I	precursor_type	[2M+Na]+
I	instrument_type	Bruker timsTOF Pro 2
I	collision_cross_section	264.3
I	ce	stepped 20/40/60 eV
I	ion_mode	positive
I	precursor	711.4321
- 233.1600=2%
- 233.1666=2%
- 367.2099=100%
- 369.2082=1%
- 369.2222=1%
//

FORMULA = C19H28N4O2
PRECURSOR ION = C38H56N8NaO4+
FRAGMENTS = 367.2099 C19H28N4NaO2+
SMILES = O=C(NC1CCCCC1)C1CCN(C(=O)NCc2ccccn2)CC1
NAME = N4-cyclohexyl-N1-[(pyridin-2-yl)methyl]piperidine-1,4-dicarboxamide
